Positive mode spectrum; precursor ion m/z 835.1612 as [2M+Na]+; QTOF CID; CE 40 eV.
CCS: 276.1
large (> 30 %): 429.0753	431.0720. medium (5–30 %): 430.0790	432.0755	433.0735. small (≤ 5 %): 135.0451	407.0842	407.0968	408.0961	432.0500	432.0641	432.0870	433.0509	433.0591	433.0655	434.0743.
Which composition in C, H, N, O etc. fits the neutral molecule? C20H20Cl2N2O3
Putative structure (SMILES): COc1ccccc1C(=O)N1CCCN(C(=O)c2cc(Cl)cc(Cl)c2)CC1
